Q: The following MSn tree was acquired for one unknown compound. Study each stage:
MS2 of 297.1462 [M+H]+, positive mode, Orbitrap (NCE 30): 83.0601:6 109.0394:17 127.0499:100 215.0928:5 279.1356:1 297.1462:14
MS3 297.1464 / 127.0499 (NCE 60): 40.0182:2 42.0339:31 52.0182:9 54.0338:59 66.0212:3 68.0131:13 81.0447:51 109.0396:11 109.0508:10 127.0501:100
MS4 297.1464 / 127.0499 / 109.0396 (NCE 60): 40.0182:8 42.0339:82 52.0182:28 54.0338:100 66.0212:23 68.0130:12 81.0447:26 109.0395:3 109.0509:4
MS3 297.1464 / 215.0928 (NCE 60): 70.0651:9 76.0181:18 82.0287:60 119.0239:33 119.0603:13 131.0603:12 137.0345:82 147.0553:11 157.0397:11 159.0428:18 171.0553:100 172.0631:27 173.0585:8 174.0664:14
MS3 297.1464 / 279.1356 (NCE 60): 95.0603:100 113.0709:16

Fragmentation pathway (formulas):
C15H17N6O+, minus C4H6N2 gives C11H11N4O+
C15H17N6O+, minus H2O gives C15H15N6+
Question: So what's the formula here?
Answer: C15H16N6O
Question: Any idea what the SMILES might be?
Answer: Cc1cc(C)n(-c2ccc(NC(=O)c3cn(C)cn3)cn2)n1
